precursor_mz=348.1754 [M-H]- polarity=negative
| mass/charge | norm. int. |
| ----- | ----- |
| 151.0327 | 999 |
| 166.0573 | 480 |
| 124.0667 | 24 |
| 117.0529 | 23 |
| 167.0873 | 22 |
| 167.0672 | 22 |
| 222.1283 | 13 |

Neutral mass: 349.1824. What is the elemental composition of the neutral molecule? C18H27N3O2S. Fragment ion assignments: 166.0573 C8H10N2S-; 151.0327 C7H7N2S-. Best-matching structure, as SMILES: N1(C(=O)Nc2nc3c(s2)CCC3(C)C)CC(C)(C)C1C1CCCO1. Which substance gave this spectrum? N-{4,4-dimethyl-4H,5H,6H-cyclopenta[d][1,3]thiazol-2-yl}-3,3-dimethyl-2-(oxolan-2-yl)azetidine-1-carboxamide. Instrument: Bruker timsTOF Pro 2. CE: 60 eV. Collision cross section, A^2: 194.1.
